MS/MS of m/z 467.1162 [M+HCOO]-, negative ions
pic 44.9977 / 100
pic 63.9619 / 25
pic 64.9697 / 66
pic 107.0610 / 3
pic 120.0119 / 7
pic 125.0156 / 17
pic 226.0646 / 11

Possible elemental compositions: C19H23ClN4O3S (+0.1 ppm), C17H17ClF2N8O (-0.5 ppm), C14H27ClO12 (-2.6 ppm), C19H25F3O3S2 (-4.1 ppm), C15H22ClF2N6O2P (-4.4 ppm); 121 CHNOPSFCl formulas within 5 ppm. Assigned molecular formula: C19H23ClN4O3S. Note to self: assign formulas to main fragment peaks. 120.0119 C3H6NO2S-, 64.9697 HO2S-, 63.9619 O2S-. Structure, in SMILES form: O=C(Cc1ccccc1Cl)NCCS(=O)(=O)N1CCN(c2ccccn2)CC1. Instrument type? Orbitrap ID-X. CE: NCE 60.
